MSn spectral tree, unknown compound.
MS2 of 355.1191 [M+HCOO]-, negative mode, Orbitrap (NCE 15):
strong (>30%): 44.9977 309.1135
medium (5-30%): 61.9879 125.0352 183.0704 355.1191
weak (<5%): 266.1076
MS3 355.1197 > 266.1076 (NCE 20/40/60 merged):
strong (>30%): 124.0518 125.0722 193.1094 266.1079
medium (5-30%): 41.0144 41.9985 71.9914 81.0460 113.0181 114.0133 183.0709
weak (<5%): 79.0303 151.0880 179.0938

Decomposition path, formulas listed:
C13H19N6O4S- -(C2H3NO3)-> C11H16N5OS-
- What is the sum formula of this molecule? C12H18N6O2S
- Which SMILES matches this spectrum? Cc1nsc(N2CCN(C(=O)C3(NC(N)=O)CC3)CC2)n1
